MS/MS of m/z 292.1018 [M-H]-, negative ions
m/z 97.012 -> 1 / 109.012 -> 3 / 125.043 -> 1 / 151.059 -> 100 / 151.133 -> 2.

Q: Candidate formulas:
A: C15H17ClFN3 (-1.5 ppm), C15H19NO3S (+1.7 ppm), C10H14F3N5O2 (-3.0 ppm); 26 CHNOPSFCl formulas within 10 ppm
Q: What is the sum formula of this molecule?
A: C15H19NO3S
Q: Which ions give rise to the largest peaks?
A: 151.059 C9H11S-, 109.012 C6H5S-
Q: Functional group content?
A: carboxylic acid; amide; pyrrolidine; thiophene
Q: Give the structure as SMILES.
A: CC1CCc2sc(C(=O)N3CCC(C(=O)O)C3)cc2C1
Q: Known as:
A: 1-(5-methyl-4,5,6,7-tetrahydro-1-benzothiophene-2-carbonyl)pyrrolidine-3-carboxylic acid
Q: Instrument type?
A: Bruker timsTOF Pro 2
Q: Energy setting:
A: 40 eV
Q: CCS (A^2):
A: 182.3
